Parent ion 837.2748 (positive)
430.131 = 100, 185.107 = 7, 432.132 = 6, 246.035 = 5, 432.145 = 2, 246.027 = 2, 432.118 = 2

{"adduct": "[2M+Na]+", "formula": "C21H21N5O2S", "fragments": "430.131 C21H21N5NaO2S+", "smiles": "Cc1nn(-c2ccccc2)c(C)c1CN(C)C(=O)Cn1cnc2sccc2c1=O", "instrument": "Bruker timsTOF Pro 2", "collision_energy": "20/40/60 eV combined", "ccs": "257.5"}
